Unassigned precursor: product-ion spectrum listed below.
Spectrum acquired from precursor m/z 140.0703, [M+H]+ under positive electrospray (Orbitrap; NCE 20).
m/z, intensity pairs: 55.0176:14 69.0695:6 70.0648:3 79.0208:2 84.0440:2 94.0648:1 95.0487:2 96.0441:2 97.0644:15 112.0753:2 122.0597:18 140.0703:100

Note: [M+H]+ assumed; M = 140.0703 - 1.0073 = 139.0630 Da.
Unambiguously C7H9NO2: the only formula within 5 ppm (-2.2 ppm, RDBE 4).
Product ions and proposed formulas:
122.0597 C7H8NO+, loss of water (H2O)
97.0644 C6H9O+, loss of isocyanic acid (CHNO)
69.0695 C5H9+, loss of C2HNO2
55.0176 C3H3O+, loss of C4H7NO
Record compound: Rolziracetam [C7H9NO2] O=C1CCC2CCC(=O)N12
